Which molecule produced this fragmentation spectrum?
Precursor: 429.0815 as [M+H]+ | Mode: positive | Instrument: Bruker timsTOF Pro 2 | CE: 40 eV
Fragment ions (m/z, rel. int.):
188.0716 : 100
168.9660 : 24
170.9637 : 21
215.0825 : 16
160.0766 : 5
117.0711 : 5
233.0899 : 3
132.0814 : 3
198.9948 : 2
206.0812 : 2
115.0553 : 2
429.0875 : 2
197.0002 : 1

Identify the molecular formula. C21H21BrN2O3. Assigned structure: c1cccc(Br)c1CC(C)NC(=O)c1[nH]c2c(OC)cccc2c(=O)c1C.
